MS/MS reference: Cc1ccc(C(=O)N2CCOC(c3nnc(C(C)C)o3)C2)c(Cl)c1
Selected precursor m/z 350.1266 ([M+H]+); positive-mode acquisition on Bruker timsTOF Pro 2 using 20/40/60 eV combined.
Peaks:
strong (>30%): 153.0105 [C8H6ClO+]
medium (5-30%): 89.0391 [C7H5+] 125.0157 [C7H6Cl+] 350.1270 [C17H21ClN3O3+]
weak (<5%): 99.0000
Collision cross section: 179.2
